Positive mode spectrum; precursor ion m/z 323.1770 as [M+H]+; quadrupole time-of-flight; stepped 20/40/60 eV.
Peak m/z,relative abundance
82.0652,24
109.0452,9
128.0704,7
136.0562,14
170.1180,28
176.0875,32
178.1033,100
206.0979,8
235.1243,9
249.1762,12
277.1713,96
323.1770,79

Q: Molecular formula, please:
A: C17H23FN2O3
Q: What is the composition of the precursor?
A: C17H24FN2O3+
Q: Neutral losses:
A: CH2O2 (formic acid (or H2O + CO)) to 277.1713
Q: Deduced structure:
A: CCCN(CC(=O)O)C1CCCN(c2ccc(F)cc2C)C1=O
Q: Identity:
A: 2-{[1-(4-fluoro-2-methylphenyl)-2-oxopiperidin-3-yl](propyl)amino}acetic acid
